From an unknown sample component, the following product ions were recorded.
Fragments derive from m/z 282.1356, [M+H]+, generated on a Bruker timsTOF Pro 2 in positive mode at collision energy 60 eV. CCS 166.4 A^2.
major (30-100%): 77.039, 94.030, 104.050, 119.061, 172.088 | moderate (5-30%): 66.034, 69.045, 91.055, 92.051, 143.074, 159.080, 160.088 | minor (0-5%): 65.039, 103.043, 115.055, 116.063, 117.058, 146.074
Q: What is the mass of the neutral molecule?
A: 281.1277
Q: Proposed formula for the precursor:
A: C15H16N5O+
Q: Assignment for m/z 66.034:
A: C4H4N+
Q: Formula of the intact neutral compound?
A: C15H15N5O
Q: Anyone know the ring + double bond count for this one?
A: 11
Q: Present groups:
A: amide, benzene ring
Q: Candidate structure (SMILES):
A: O=C(NCCc1nc(-c2ccccc2)n[nH]1)c1ccc[nH]1
